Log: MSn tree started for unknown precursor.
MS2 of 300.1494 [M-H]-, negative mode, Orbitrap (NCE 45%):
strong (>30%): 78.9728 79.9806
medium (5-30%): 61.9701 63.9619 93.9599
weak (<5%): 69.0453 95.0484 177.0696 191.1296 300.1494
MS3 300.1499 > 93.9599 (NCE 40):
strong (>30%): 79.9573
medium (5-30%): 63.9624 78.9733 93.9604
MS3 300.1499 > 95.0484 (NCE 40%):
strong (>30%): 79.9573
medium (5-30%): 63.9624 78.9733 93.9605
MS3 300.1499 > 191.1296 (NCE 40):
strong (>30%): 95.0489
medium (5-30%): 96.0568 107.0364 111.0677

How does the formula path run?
C12H22N5O2S- -(C8H17N2O2S)-> C4H5N3-
C12H22N5O2S- -(C2H7NO2S)-> C10H15N4-
{"formula": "C12H23N5O2S", "smiles": "c1(CN2CCCCC2CS(N)(=O)=O)nnc(C)n1CC"}
